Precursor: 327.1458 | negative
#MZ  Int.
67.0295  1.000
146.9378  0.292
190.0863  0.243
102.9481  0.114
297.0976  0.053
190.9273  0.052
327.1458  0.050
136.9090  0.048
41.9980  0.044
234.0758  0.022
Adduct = [M-H]-
Formula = C17H20N4O3
Fragments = 297.0976 C15H13N4O3-; 190.0863 C11H12NO2-; 67.0295 C3H3N2-; 41.9980 CNO-
Smiles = C(CNC(=O)c1cc2c(OC)ccc(OC)c2n1C)n1ccnc1
Instrument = Orbitrap ID-X
Collision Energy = 30% (normalized)
